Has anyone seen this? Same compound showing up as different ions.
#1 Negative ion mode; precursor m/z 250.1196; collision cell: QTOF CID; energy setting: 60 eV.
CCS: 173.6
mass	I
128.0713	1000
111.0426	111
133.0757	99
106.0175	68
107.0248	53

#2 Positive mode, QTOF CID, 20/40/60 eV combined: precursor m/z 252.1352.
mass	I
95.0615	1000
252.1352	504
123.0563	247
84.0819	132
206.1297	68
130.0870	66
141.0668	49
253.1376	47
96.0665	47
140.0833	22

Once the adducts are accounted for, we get 251.1269 from 250.1196 as [M-H]-, 251.1279 from 252.1352 as [M+H]+.
FORMULA	C12H17N3O3
FRAGMENTS	from the [M-H]- precursor, 128.0713 C6H10NO2-; 107.0248 C5H3N2O-; 106.0175 C5H2N2O-
SMILES	C1CC1CC(NC(=O)Cc1cnn(C)c1)C(=O)O
